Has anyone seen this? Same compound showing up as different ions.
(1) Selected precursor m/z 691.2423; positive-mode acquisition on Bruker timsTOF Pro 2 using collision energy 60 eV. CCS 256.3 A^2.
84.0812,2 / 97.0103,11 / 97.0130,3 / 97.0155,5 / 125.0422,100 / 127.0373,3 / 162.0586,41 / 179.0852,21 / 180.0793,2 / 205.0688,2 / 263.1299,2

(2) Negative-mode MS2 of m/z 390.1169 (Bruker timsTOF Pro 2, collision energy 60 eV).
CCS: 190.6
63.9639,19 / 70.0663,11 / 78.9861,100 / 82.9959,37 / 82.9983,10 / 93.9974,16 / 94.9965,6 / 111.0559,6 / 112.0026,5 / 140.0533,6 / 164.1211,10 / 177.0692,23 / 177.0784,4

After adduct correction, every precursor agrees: 345.1175 from 691.2423 as [2M+H]+; 345.1187 from 390.1169 as [M+HCOO]-.
FORMULA	C14H23N3O3S2
FRAGMENTS	from the [2M+H]+ precursor, 179.0852 C6H15N2O2S+, 162.0586 C6H12NO2S+, 125.0422 C7H9S+, 97.0103 C5H5S+
SMILES	CCC(NC(=O)NC1CCN(S(C)(=O)=O)CC1)c1cccs1
